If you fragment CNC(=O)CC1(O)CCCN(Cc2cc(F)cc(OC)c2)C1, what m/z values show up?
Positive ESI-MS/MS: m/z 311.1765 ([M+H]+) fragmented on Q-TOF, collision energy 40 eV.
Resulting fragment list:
139.056; 100 [C8H8FO+] / 234.130; 35 [C14H17FNO+] / 109.045; 9 [C7H6F+] / 96.081; 3 [C6H10N+] / 91.055; 3
